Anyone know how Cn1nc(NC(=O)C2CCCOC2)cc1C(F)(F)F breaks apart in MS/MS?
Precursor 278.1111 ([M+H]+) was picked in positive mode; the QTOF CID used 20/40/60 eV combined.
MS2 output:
(67.0554) 0.13 [C5H7+], (85.0658) 0.62 [C5H9O+], (113.0602) 0.53 [C6H9O2+], (166.0595) 1.00 [C5H7F3N3+], (178.0595) 0.18 [C6H7F3N3+],
(230.0907) 0.28 [C10H11F3N3+], (260.1016) 0.25 [C11H13F3N3O+], (278.1118) 0.54 [C11H15F3N3O2+]
Collision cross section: 156.9
